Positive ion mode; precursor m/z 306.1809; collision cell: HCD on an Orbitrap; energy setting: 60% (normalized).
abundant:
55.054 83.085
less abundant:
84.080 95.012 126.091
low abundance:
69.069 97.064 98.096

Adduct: [M+H]+
Formula: C16H23N3O3
Name: 1-(2-furoyl)-4-[(4-methyl-1-piperidinyl)carbonyl]piperazine
Smiles: CC1CCN(C(=O)N2CCN(C(=O)c3ccco3)CC2)CC1
